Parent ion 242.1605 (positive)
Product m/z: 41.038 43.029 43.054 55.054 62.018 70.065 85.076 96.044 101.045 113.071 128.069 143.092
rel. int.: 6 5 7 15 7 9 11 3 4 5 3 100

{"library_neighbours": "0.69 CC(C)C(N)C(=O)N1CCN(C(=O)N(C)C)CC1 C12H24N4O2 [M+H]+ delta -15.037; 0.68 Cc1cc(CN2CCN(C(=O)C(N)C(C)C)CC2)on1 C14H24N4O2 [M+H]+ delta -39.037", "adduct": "[M+H]+", "formula": "C10H19N5O2", "precursor_ion": "C10H20N5O2+", "class": "Triazoles", "smiles": "CC(C)c1nn(C(=O)NC(C)(C)C)c(=O)n1N", "name": "Amicarbazone", "instrument": "Orbitrap ID-X", "collision_energy": "60% (normalized)"}
